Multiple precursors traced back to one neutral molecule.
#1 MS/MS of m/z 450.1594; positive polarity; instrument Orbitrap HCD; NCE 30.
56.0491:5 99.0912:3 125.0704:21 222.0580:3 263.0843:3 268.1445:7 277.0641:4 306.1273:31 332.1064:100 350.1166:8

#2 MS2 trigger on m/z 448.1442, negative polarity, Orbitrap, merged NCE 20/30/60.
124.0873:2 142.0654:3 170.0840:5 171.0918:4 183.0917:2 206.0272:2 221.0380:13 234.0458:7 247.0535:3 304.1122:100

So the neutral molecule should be 449.1521 from 450.1594 as [M+H]+; 449.1515 from 448.1442 as [M-H]-.
Suggest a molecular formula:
C23H23N5O3S
Which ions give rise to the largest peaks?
from the [M-H]- precursor, 304.1122 C15H18N3O2S-, 221.0380 C10H9N2O2S-
Annotation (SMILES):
CC1=C(c2ccccc2)S(=O)(=O)N=C1N1CCCN(C(=O)Nc2cccc(C#N)c2)CC1
Any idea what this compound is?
N-(3-CYANOPHENYL)-4-(4-METHYL-1,1-DIOXIDO-5-PHENYL-3-ISOTHIAZOLYL)-1,4-DIAZEPANE-1-CARBOXAMIDE
